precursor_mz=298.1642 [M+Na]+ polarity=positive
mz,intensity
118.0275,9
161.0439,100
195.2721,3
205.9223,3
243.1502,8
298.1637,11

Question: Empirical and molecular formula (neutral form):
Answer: C14H21N5O
Question: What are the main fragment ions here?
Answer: 161.0439 C5H6N4NaO+; 118.0275 C5H5NNaO+
Question: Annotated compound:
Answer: N-(1,5-dimethyl-1H-1,2,3-triazol-4-yl)-4-azatricyclo[5.2.1.0,2,6]decane-4-carboxamide
Question: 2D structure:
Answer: Cc1c(NC(=O)N2CC3C4CCC(C4)C3C2)nnn1C
Question: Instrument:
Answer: Bruker timsTOF Pro 2
Question: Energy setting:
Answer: 40 eV
Question: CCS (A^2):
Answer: 177.6
